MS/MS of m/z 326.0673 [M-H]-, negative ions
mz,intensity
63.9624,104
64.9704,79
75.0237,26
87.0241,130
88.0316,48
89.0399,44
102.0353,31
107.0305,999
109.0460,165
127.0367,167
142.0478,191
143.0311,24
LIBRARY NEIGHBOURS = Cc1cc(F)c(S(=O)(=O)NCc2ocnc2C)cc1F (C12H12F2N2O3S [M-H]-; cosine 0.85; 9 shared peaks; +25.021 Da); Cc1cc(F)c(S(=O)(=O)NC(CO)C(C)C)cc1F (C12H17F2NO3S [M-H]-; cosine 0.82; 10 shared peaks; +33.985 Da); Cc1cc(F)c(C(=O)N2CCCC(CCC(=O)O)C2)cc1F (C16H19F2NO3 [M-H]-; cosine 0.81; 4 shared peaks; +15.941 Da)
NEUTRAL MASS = 327.0741
FORMULA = C15H15F2NO3S
NAME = 2,5-difluoro-N-{[3-(hydroxymethyl)phenyl]methyl}-4-methylbenzene-1-sulfonamide
SMILES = Cc1cc(F)c(S(=O)(=O)NCc2cccc(CO)c2)cc1F
INSTRUMENT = Bruker timsTOF Pro 2
COLLISION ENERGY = 60 eV
CCS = 171.5
